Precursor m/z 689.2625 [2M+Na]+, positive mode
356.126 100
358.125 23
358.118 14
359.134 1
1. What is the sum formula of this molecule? C16H20ClN5O
2. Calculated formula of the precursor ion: C32H40Cl2N10NaO2+
3. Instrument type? Bruker timsTOF Pro 2
4. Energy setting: 40 eV
5. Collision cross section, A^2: 284.7
